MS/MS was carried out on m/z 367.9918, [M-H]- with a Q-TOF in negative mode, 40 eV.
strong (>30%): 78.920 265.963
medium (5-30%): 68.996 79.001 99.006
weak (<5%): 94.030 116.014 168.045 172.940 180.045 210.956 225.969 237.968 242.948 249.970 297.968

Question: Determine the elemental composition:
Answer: C13H12BrF4NO2
Question: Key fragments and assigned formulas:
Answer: 99.006 C2H2F3O-; 79.001 C2HF2O-; 78.920 Br-
Question: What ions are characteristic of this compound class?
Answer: 78.920 = bromide
Question: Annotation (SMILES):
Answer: O=C(COCC(F)(F)F)NC1CC1c1ccc(Br)c(F)c1
